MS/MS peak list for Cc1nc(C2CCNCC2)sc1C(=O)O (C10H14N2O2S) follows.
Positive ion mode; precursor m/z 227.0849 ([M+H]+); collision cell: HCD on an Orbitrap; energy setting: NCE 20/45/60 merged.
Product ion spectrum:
TALL (>30%): 227.0849
MEDIUM (5-30%): 210.0588, 82.0652, 144.0116, 94.0652, 140.0531, 95.0730
SHORT (<5%): 166.0689, 138.0374, 194.0274, 181.0196, 225.0697, 137.0296, 88.0216, 195.0353, 182.0274
